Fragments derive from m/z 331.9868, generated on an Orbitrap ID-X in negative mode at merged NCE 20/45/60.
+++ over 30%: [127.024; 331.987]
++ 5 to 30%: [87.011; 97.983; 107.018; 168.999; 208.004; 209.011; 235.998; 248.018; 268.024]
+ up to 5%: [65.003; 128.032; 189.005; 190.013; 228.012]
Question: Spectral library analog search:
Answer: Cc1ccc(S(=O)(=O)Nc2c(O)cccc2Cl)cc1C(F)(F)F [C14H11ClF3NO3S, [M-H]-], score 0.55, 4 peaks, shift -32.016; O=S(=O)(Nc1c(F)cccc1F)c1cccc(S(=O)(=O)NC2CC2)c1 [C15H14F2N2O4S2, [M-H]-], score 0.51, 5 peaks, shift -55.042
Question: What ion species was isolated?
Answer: [M-H]-
Question: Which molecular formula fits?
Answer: C12H9F2NO4S2
Question: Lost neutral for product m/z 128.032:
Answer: C6H4O4S2
Question: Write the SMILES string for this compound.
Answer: COC(=O)c1sccc1S(=O)(=O)Nc1cc(F)ccc1F
